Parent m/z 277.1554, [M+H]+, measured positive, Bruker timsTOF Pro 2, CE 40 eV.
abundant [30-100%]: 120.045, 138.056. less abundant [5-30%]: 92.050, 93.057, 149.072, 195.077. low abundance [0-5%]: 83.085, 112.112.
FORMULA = C15H20N2O3
GROUPS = carboxylic acid, amide, pyridine
SMILES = O=C(O)CN(C(=O)Cc1cccnc1)C1CCCCC1
